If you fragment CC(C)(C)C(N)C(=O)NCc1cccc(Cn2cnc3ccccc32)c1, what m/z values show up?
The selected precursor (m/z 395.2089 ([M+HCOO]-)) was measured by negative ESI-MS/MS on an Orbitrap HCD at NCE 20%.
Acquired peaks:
strong (>30%): 44.9977
medium (5-30%): 349.2034 [C21H25N4O-]
